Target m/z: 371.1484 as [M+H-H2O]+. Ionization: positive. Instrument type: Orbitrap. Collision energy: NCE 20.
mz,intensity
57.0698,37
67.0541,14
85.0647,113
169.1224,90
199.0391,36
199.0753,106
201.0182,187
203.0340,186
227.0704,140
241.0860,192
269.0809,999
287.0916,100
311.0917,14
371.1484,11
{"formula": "C21H24O7", "groups": "ester, alcohol, benzene ring, furan", "smiles": "CC(C)CC(=O)OC(COc1c2occc2cc2ccc(=O)oc12)C(C)(C)O", "name": "Heraclenol 2'-O-isovalerate"}
